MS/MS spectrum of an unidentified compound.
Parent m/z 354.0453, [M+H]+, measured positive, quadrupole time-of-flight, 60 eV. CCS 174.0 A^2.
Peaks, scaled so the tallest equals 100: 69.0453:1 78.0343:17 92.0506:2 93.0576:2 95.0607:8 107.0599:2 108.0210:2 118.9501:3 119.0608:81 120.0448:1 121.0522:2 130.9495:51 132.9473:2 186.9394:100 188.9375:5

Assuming [M+H]+, subtracting the adduct gives 354.0453 - 1.0073 = 353.0380 Da for the neutral.
Allowing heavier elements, C14H16BrN3O3 fits at +1.5 ppm (RDBE 8).
With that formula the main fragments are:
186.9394 C6H4BrO2+, loss of C8H13N3O
130.9495 C4H4Br+, loss of C10H13N3O3
119.0608 C7H7N2+, loss of C7H10BrNO3
95.0607 C5H7N2+, loss of C9H10BrNO3
78.0343 C5H4N+, loss of C9H13BrN2O3
Our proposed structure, COC1CC(c2ncc[nH]2)N(C(=O)c2oc(Br)cc2C)C1, matches the formula C14H16BrN3O3.
